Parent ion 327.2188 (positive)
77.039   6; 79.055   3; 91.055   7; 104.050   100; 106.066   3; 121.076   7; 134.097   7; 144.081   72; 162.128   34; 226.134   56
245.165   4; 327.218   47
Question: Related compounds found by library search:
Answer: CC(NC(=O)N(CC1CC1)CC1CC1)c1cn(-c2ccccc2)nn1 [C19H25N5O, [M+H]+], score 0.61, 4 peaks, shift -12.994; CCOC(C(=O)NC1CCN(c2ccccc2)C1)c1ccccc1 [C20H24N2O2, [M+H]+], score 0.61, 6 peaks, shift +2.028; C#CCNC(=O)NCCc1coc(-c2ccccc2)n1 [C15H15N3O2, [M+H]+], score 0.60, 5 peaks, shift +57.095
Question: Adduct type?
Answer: [M+H]+
Question: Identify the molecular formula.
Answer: C19H26N4O
Question: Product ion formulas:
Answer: 226.134 C14H16N3+; 144.081 C10H10N+; 104.050 C7H6N+
Question: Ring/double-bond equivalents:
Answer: 9
Question: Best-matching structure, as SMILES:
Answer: CCN(CC)C(=O)C(c1ccccc1)N1CC(n2cc(C)cn2)C1
Question: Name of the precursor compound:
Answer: N,N-diethyl-2-[3-(4-methyl-1H-pyrazol-1-yl)azetidin-1-yl]-2-phenylacetamide
Question: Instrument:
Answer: Bruker timsTOF Pro 2
Question: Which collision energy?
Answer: 20/40/60 eV combined
Question: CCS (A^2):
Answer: 180.5
